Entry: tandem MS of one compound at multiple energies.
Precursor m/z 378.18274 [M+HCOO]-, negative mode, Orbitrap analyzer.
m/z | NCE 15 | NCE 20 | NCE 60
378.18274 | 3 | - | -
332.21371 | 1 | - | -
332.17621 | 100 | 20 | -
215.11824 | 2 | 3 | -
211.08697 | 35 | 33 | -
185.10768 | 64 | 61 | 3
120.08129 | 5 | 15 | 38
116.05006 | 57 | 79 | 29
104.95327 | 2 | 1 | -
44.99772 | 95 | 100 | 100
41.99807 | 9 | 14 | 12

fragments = 332.17621 C21H22N3O-, 211.08697 C13H11N2O-, 185.10768 C12H13N2-, 120.08129 C8H10N-, 116.05006 C8H6N-, 41.99807 CNO-
formula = C21H23N3O
smiles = CCc1ccc(NC(=O)N2CCCC2C(C#N)c2ccccc2)cc1
